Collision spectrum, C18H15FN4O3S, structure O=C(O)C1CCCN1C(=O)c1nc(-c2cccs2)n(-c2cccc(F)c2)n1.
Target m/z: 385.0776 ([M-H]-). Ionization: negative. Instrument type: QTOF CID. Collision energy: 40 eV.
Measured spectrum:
244.035; 100% | 135.036; 44% | 245.043; 9% | 66.010; 8% | 160.032; 7% | 82.997; 6% | 150.011; 2%
